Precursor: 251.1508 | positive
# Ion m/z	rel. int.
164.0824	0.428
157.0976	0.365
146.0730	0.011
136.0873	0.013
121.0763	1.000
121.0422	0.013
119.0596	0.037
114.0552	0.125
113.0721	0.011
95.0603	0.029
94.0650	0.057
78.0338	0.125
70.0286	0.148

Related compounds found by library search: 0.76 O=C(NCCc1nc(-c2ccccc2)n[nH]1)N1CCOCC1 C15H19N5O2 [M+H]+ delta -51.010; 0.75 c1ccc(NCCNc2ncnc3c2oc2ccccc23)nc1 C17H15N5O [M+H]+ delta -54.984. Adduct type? [M+H]+. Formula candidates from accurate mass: C12H18N4O2 (+2.2 ppm), C9H19FN4O3 (-2.4 ppm), C12H26OS2 (+4.1 ppm), C7H19ClN8 (+5.6 ppm), C11H22O6 (+7.5 ppm); 7 CHNOPSFCl formulas within 10 ppm. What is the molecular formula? C12H18N4O2. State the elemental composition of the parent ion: C12H19N4O2+. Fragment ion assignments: 164.0824 C8H10N3O+, 157.0976 C7H13N2O2+, 121.0763 C7H9N2+. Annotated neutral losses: C4H9NO (morpholine) to 164.0824. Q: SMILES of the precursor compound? O=C(NCCNc1ccccn1)N1CCOCC1. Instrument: Bruker timsTOF Pro 2. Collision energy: 40 eV. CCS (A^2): 156.8.
